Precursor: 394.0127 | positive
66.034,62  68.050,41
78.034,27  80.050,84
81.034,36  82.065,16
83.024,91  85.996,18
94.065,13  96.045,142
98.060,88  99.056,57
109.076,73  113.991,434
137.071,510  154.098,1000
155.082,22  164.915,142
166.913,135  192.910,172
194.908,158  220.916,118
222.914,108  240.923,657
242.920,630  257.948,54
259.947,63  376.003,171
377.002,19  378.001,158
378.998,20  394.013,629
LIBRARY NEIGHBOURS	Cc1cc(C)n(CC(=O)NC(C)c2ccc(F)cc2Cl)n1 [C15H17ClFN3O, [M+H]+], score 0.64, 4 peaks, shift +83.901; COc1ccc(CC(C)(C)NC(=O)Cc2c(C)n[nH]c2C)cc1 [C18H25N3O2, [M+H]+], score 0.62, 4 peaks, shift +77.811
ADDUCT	[M+H]+
FORMULA	C12H11BrF3N5O2
FRAGMENTS	376.003 C12H10BrF3N5O+; 240.923 C5HBrF3N2O+; 220.916 C5BrF2N2O+; 154.098 C7H12N3O+; 137.071 C7H9N2O+; 98.060 C5H8NO+; 96.045 C5H6NO+; 83.024 C3H3N2O+
NEUTRAL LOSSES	H2O (water) to 376.003
SMILES	Cc1noc(CC2(NC(=O)c3n[nH]c(C(F)(F)F)c3Br)CC2)n1
INSTRUMENT	Bruker timsTOF Pro 2
COLLISION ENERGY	stepped 20/40/60 eV
CCS	174.1
